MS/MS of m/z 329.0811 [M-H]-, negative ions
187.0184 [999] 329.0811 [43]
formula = C13H18N2O6S
precursor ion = C13H17N2O6S-
fragments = 187.0184 C6H7N2O3S-
groups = carboxylic acid, methoxy, sulfonamide, pyridine
smiles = COc1cncc(S(=O)(=O)NCC2(C(=O)O)CCOCC2)c1
instrument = Orbitrap ID-X
collision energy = NCE 30%
